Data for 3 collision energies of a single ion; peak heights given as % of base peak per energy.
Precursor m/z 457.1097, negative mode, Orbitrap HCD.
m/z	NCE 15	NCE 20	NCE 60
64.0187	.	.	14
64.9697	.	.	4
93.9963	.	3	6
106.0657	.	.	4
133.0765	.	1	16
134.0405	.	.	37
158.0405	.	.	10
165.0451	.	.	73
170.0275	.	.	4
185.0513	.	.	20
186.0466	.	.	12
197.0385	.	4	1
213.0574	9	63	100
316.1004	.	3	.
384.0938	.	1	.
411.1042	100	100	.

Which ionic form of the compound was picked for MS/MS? [M+HCOO]-. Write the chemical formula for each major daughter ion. 411.1042 C19H16FN6O2S-. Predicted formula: C19H17FN6O2S. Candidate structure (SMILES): CNS(=O)(=O)c1ccc(CNc2ccc3nnc(-c4ccccc4F)n3n2)cc1.
